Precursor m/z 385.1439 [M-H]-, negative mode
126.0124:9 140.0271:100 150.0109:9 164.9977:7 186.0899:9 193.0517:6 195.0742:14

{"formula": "C20H23ClN4O2", "fragments": "150.0109 C8H5ClN-; 140.0271 C7H7ClN-; 126.0124 C6H5ClN-", "smiles": "NC(=O)NC(Cc1ccccc1)C(=O)NC1CCN(c2ccc(Cl)cc2)C1", "instrument": "Bruker timsTOF Pro 2", "collision_energy": "60 eV", "ccs": "199.3"}
